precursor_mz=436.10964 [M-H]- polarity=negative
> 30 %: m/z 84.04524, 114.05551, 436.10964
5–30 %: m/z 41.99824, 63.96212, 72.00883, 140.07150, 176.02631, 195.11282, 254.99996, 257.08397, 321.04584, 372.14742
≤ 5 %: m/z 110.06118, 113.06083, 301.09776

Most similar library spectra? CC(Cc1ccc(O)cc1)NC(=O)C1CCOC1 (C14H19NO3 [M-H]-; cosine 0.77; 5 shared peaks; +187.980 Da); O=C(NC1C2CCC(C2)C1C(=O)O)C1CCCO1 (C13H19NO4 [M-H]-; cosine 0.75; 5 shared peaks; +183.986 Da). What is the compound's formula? C20H24ClN3O4S. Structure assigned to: N-{1-[5-(3-CHLOROPHENYL)-4-METHYL-1,1-DIOXIDO-3-ISOTHIAZOLYL]-4-PIPERIDINYL}TETRAHYDRO-2-FURANCARBOXAMIDE. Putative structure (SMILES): CC1=C(c2cccc(Cl)c2)S(=O)(=O)N=C1N1CCC(NC(=O)C2CCCO2)CC1. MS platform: Orbitrap ID-X. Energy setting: NCE 20/30/60 merged.
